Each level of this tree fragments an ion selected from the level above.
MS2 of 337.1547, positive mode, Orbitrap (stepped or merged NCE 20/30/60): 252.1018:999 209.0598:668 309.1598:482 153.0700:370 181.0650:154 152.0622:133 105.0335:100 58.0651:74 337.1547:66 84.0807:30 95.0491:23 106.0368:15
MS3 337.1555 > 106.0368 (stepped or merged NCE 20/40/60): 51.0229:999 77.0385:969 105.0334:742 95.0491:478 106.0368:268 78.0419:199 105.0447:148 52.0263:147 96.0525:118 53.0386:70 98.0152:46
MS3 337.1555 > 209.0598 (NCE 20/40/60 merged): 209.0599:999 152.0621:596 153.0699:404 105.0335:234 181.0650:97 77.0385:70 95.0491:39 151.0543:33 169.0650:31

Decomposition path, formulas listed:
C20H21N2O3+ -(C6H12N2O)-> C14H9O2+
ADDUCT: [M+H]+
FORMULA: C20H20N2O3
SMILES: CC1(C)C(=O)NCCN1C(=O)c1ccc(C(=O)c2ccccc2)cc1
